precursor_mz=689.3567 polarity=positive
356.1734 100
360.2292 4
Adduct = [2M+Na]+
Formula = C21H23N3O
Instrument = Bruker timsTOF Pro 2
Collision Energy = 20/40/60 eV combined
Ccs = 274.3
